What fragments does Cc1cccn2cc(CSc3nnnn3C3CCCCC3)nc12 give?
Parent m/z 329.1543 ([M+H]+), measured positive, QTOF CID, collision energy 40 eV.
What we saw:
92.050 <14>
119.061 <10> [C7H7N2+]
133.077 <40> [C8H9N2+]
145.077 <81> [C9H9N2+]
177.049 <100> [C9H9N2S+]
